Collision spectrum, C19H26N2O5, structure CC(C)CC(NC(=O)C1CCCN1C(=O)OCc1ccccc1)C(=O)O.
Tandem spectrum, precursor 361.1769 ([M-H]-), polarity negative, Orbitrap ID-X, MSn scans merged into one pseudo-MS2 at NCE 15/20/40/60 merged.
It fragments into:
tall (over 30%): m/z 139.0512,253.1184
medium (5 to 30%): m/z 41.9983,82.0661,140.0716,152.0590,209.1291,361.1750
